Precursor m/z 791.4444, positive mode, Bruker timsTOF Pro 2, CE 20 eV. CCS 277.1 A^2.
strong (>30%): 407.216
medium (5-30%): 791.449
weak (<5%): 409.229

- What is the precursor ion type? [2M+Na]+
- Provide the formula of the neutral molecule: C20H28N6O2
- What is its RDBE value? 10
